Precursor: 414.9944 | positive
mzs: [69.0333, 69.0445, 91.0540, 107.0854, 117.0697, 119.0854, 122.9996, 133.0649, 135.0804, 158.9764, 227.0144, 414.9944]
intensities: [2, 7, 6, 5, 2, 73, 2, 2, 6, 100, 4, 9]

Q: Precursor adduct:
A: [M+H]+
Q: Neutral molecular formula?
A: C18H14Cl4N2O
Q: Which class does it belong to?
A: Benzene and substituted derivatives / Benzylethers
Q: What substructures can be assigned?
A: benzene ring; imidazole; aryl chloride
Q: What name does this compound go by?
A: Miconazole
Q: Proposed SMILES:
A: Clc1ccc(COC(Cn2ccnc2)c2ccc(Cl)cc2Cl)c(Cl)c1
Q: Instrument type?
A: Orbitrap ID-X
Q: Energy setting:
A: stepped or merged NCE 20/30/60
